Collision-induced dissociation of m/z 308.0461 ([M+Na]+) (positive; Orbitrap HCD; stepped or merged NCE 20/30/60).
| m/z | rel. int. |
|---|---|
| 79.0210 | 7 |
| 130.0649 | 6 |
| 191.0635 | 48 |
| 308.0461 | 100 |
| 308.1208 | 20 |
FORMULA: C13H13ClFNO3
SMILES: O=C(O)C1CCCN(C(=O)c2c(F)cccc2Cl)C1
